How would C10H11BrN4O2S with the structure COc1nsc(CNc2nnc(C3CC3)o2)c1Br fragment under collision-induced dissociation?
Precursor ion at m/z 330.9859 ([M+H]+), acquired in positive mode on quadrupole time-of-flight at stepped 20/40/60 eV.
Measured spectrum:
m/z (Th) = 68.9801 69.9878 84.0037 96.9981 111.9856 122.8905 127.0089 148.9060 175.9162 190.9043 205.9272 251.0601 330.9866
Rel. Int. = 4.4 7.3 4.3 3.8 7.5 2.1 4.5 11.6 2.7 2.3 100.0 2.3 38.9
CCS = 163.3
